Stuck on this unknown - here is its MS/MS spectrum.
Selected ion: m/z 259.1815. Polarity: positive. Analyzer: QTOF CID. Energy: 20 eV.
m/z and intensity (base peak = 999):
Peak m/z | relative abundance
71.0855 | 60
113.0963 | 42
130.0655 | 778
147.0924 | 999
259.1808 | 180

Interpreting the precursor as [M+H]+ gives M = 259.1815 - 1.0073, i.e. 258.1742 Da.
Within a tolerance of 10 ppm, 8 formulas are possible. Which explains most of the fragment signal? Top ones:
C13H23FN2O2 -0.5 ppm, 5%
C14H27O2P -2.5 ppm, 5%
C15H27ClO -3.2 ppm, 5%
C16H22N2O +3.9 ppm, 100%
Note: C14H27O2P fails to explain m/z 130.0655, but C16H22N2O accounts for it as C9H8N+.
Looks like C16H22N2O is the answer: fragments fit, +3.9 ppm, RDBE 7.
Product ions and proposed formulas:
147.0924 C9H11N2+, loss of C7H12O
130.0655 C9H8N+, loss of C7H15NO
113.0963 C7H13O+, loss of C9H10N2
71.0855 C5H11+, loss of C11H12N2O
Hence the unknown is O=C(CC(C)(C)CC)Nc1c(C)[nH]c2ccccc12, corresponding to C16H22N2O.
